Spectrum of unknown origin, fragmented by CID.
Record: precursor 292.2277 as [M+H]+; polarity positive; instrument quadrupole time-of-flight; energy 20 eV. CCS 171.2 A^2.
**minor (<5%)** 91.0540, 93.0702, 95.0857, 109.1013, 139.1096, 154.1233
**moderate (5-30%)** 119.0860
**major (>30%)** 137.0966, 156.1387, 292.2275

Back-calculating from [M+H]+, 292.2277 - 1.0073 yields a neutral mass of 291.2204 Da.
Formula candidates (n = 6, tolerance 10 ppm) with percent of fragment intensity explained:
C15H30FNO3 -1.9 ppm, 22%
C18H29NO2 +2.0 ppm, 99%
C11H26FN7O +7.3 ppm, 27%
C15H33NO2S -9.5 ppm, 22%
C18H29NO2 accounts for the largest share of fragment intensity and is selected (+2.0 ppm, RDBE 5).
Formulas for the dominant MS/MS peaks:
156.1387 C9H18NO+, loss of C9H12O
137.0966 C9H13O+, loss of C9H17NO
119.0860 C9H11+, loss of C9H19NO2
109.1013 C8H13+, loss of C10H17NO2
The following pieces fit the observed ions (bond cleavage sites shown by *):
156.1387 *NC1CCCC12CCOCC2
137.0966 *C(=O)C1CC12CCCCC2
109.1013 *C1CC12CCCCC2
Assigned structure O=C(NC1CCCC12CCOCC2)C1CC12CCCCC2; molecular formula C18H29NO2.
